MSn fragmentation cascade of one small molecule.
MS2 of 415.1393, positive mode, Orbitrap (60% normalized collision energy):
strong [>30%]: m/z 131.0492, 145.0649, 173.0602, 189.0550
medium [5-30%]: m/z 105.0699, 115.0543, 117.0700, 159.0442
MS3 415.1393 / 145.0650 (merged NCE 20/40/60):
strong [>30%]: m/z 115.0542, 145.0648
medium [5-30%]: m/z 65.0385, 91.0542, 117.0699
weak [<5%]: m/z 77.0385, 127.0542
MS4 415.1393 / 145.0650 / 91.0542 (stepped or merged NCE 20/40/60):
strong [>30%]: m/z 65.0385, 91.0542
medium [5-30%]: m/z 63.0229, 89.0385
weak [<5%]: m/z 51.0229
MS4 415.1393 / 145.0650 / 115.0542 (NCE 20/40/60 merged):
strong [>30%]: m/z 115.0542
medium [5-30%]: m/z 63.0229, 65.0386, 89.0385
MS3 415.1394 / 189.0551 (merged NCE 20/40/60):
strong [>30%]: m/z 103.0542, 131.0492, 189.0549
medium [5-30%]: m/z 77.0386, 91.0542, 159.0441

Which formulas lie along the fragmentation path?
C22H23O8+, minus C12H14O7 gives C10H9O+, minus C3H2O gives C7H7+
C22H23O8+, minus C12H14O7 gives C10H9O+, minus CH2O gives C9H7+
C22H23O8+, minus C11H14O5 gives C11H9O3+
adduct	[M+H]+
formula	C22H22O8
smiles	COc1cc(C2c3cc4c(c(O)c3CC3COC(=O)C32)OCO4)cc(OC)c1OC
name	beta-Peltatin
